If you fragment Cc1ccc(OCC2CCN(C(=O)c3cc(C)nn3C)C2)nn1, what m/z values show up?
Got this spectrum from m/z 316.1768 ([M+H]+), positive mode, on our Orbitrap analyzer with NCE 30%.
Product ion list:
(123.0552 100) (141.0658 99) (206.1289 17) (316.1770 14) (152.0818 14) (177.1024 10) (176.1183 4) (220.1082 3)
